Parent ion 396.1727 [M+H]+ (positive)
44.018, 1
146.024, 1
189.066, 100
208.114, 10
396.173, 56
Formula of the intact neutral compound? C22H22FN3O3
Report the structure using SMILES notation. O=C(c1ccc(F)cc1)C1CCN(CCn2c(=O)[nH]c3ccccc3c2=O)CC1
Common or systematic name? Ketanserin
Instrument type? Orbitrap ID-X
Energy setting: NCE 20%
